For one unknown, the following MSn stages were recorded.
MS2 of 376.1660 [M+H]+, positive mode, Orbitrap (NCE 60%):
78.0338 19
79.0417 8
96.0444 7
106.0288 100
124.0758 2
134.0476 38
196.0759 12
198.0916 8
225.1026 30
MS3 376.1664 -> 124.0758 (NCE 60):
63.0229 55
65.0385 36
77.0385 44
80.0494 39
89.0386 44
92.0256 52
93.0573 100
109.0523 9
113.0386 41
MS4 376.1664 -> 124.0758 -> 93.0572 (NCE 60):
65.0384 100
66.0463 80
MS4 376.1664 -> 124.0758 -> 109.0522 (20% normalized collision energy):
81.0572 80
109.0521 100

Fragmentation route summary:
C22H22N3O3+ -(C15H12N2O2)-> C7H10NO+ -(CH3O)-> C6H7N+
C22H22N3O3+ -(C15H12N2O2)-> C7H10NO+ -(CH3)-> C6H7NO+
Q: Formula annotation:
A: C22H21N3O3
Q: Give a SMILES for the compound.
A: COc1ccc(NC(=O)C(Cc2ccccc2)NC(=O)c2cccnc2)cc1
